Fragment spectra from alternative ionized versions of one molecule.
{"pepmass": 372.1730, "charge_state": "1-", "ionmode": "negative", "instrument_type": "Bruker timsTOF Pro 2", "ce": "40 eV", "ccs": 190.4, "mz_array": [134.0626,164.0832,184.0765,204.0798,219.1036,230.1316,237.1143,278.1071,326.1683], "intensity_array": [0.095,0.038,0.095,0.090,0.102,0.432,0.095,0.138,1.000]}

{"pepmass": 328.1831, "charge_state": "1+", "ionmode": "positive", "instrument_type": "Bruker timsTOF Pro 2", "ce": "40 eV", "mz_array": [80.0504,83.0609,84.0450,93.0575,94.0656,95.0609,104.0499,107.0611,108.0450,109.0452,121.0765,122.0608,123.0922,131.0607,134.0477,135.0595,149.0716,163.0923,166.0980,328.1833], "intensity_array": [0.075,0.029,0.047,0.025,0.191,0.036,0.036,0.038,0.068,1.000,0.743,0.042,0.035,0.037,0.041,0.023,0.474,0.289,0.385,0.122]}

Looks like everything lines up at 327.1748 from 372.1730 as [M+HCOO]-; 327.1758 from 328.1831 as [M+H]+ neutral.
- Write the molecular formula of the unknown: C19H22FN3O
- Note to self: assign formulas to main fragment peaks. from the [M+H]+ precursor, 166.0980 C8H12N3O+; 163.0923 C11H12F+; 149.0716 C8H9N2O+; 121.0765 C7H9N2+; 109.0452 C7H6F+
- Predicted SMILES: Cn1cc(C2CC2C(=O)NC2(c3ccc(F)cc3)CCCC2)cn1
